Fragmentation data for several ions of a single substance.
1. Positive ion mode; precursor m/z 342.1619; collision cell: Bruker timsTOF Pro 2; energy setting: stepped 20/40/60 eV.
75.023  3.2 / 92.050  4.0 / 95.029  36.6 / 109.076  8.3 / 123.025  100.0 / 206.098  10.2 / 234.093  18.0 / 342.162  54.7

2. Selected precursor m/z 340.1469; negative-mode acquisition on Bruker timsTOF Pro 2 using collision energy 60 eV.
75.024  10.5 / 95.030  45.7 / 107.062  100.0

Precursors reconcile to 341.1546 from 342.1619 as [M+H]+; 341.1542 from 340.1469 as [M-H]-.
formula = C19H20FN3O2
fragments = from the [M-H]- precursor, 107.062 C6H7N2-, 95.030 C6H4F-, 75.024 C6H3-
smiles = Cc1cccc(NC(=O)C2CCCN(C(=O)c3cccc(F)c3)C2)n1
